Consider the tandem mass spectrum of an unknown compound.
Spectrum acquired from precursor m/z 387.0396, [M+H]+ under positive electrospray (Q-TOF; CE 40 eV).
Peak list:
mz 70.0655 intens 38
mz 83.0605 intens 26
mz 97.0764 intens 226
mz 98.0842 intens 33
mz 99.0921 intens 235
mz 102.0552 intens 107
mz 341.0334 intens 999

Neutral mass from [M+H]+: 387.0396 - 1.0073 = 386.0323 Da.
Taking C13H14ClF3N2O4S from the 227 candidates at 10 ppm (+2.2 ppm error, RDBE 6).
MS2 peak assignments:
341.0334 C12H13ClF3N2O2S+, loss of formic acid (or H2O + CO) (CH2O2)
102.0552 C4H8NO2+, loss of C9H7ClF3NO2S
99.0921 C5H11N2+, loss of C8H4ClF3O4S
97.0764 C5H9N2+, loss of C8H6ClF3O4S
70.0655 C4H8N+, loss of C9H7ClF3NO4S
Proposed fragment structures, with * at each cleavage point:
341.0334 *CN1CCN(S(=O)(=O)c2cc(C(F)(F)F)ccc2Cl)CC1
99.0921 *CN1CCN(*)CC1
97.0764 *CN1CCN(*)CC1
The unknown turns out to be 2-{4-[2-chloro-5-(trifluoromethyl)benzenesulfonyl]piperazin-1-yl}acetic acid; its formula is C13H14ClF3N2O4S and its SMILES is c1c(C(F)(F)F)ccc(Cl)c1S(=O)(=O)N1CCN(CC(=O)O)CC1.
